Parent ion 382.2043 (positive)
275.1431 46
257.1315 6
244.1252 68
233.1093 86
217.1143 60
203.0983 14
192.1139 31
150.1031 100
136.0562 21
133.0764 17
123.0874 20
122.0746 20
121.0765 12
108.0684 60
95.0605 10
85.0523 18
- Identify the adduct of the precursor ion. [M+H]+
- Exact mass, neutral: 381.1965
- Candidate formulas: C21H24FN5O (+1.4 ppm), C17H30ClF2N3O2 (-6.4 ppm), C23H27NO4 (+7.9 ppm), C11H28N9O4P (-8.3 ppm); 51 CHNOPSFCl formulas within 10 ppm
- Predicted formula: C21H24FN5O
- Formula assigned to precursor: C21H25FN5O+
- Fragment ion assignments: 244.1252 C14H15FN3+, 233.1093 C13H14FN2O+, 217.1143 C13H14FN2+, 192.1139 C10H14N3O+, 150.1031 C8H12N3+
- Annotated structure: Cc1cc(CN2CCOCC2c2c(C)nn(-c3ccccc3F)c2C)ncn1
- MS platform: Bruker timsTOF Pro 2
- Collision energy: 40 eV
- Collision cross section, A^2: 189.7
